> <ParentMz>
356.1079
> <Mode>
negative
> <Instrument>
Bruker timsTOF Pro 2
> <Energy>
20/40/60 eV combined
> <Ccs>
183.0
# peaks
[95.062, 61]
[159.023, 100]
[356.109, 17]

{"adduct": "[M-H]-", "formula": "C18H19N3O3S", "smiles": "CCn1cc(S(=O)(=O)Nc2cc(Cc3ccccc3)ccc2O)cn1"}
